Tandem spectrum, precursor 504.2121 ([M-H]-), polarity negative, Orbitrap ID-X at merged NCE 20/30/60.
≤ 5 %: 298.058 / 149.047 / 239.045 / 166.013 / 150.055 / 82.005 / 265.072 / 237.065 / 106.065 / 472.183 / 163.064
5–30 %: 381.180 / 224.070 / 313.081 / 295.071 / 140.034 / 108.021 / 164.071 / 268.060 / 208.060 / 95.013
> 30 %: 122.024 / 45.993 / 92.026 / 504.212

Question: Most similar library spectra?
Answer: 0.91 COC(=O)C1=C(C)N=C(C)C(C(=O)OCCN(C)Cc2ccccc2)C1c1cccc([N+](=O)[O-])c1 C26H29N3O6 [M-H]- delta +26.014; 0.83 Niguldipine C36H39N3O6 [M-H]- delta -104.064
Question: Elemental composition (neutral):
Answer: C28H31N3O6
Question: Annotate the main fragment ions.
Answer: 381.180 C22H25N2O4-; 122.024 C6H4NO2-; 45.993 NO2-
Question: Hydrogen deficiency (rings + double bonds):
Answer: 15
Question: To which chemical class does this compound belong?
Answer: Organoheterocyclic compounds > Piperidines > Benzylpiperidines
Question: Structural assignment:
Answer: COC(=O)C1=C(C)NC(C)=C(C(=O)OC2CCCN(Cc3ccccc3)C2)C1c1cccc([N+](=O)[O-])c1
Question: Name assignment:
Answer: Benidipine
